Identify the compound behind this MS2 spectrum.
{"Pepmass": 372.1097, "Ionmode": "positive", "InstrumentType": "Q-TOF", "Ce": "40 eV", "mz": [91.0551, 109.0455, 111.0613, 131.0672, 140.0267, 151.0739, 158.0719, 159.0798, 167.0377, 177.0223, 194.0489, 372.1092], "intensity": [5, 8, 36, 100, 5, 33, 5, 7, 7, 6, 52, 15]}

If [M+H]+ is correct, the neutral compound is 372.1097 - 1.0073 = 371.1024 Da.
formula_candidates=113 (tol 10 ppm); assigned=C17H17ClF3N3O; error=+3.2 ppm; rdbe=9
Product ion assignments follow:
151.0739 C7H10F3+, loss of C10H8ClN3O
131.0672 C7H9F2+, loss of C10H9ClFN3O
Substructures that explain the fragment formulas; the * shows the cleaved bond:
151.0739 *C1CCC(C(F)(F)F)CC1
Pretty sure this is N-[1-(2-chlorophenyl)-1H-pyrazol-4-yl]-4-(trifluoromethyl)cyclohexane-1-carboxamide, C17H17ClF3N3O, SMILES O=C(Nc1cnn(-c2ccccc2Cl)c1)C1CCC(C(F)(F)F)CC1.
